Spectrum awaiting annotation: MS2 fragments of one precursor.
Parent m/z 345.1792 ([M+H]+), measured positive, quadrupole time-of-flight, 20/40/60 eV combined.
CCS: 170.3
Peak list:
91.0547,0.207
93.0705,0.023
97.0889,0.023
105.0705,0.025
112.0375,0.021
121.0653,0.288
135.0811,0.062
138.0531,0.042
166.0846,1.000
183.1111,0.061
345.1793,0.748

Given [M+H]+, one obtains M = 345.1792 - 1.0073 = 344.1719 Da.
Mass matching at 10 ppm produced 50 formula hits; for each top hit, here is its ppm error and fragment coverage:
C17H23F3N2O2 +2.2 ppm, 100%
C15H20N8O2 +2.9 ppm, 100%
C19H24N2O4 -4.9 ppm, 100%
C14H24N4O6 +6.8 ppm, 100%
Explained-intensity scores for C17H23F3N2O2 and C15H20N8O2 are indistinguishable; the molecular formula is C17H23F3N2O2 (+2.2 ppm, RDBE 6).
Fragments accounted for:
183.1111 C7H14F3N2+, loss of C10H10O2
166.0846 C7H11F3N+, loss of C10H13NO2
138.0531 C5H7F3N+, loss of C12H17NO2
121.0653 C8H9O+, loss of C9H15F3N2O
91.0547 C7H7+, loss of C10H17F3N2O2; benzyl/tropylium
Fragment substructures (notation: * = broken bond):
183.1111 *NC1CCC(C(F)(F)F)N(C)C1
166.0846 *C1CCC(C(F)(F)F)N(C)C1
121.0653 *Cc1ccccc1OC
91.0547 *Cc1ccccc1*
The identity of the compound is COc1ccccc1CCC(=O)NC1CCC(C(F)(F)F)N(C)C1, formula C17H23F3N2O2.
